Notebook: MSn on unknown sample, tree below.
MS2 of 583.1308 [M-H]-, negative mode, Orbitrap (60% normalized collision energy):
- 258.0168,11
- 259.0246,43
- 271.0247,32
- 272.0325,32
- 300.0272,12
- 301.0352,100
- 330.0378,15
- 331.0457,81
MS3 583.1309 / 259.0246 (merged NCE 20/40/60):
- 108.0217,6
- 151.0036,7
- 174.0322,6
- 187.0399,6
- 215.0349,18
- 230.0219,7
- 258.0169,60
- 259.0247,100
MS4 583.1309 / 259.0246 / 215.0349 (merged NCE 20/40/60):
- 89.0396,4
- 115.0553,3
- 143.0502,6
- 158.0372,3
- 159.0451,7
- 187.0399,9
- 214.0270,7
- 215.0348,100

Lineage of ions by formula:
C25H27O16-, minus C12H20O10 gives C13H7O6-, minus CO2 gives C12H7O4-
FORMULA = C25H28O16
NAME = Neomangiferin
SMILES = O=c1c2cc(OC3OC(CO)C(O)C(O)C3O)c(O)cc2oc2cc(O)c(C3OC(CO)C(O)C(O)C3O)c(O)c12
MAIN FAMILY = Gentianaceae
